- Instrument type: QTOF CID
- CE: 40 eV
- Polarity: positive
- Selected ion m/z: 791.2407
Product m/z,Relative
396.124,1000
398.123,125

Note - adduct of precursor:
[2M+H]+
Chemical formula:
C18H17N7O2S
Parent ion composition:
C36H35N14O4S2+
Peak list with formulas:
396.124 C18H18N7O2S+
